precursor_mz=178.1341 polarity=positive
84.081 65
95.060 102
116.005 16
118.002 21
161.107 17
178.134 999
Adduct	[M+H]+
Formula	C10H15N3
Class	Amines
Smiles	Cc1nccnc1N1CCCCC1
Name	Modaline
Instrument	Orbitrap ID-X
Collision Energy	NCE 20%
